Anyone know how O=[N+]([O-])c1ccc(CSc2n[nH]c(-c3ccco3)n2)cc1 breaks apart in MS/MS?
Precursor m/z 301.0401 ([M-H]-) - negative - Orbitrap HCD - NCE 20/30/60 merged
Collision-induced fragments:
164.9995 100 C6H3N3OS-
301.0393 45 C13H9N4O3S-
136.9935 17
107.9910 10
81.9753 6
135.9859 6
57.9753 5
79.0185 4
81.9878 3
109.9828 2
